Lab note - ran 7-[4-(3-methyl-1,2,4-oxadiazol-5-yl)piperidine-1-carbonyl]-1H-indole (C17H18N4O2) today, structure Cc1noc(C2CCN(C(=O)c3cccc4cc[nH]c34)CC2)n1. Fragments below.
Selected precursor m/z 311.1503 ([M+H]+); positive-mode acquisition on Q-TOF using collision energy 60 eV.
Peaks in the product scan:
<mz>89.039 116.050 144.045</mz>
<height>17 100 9</height>
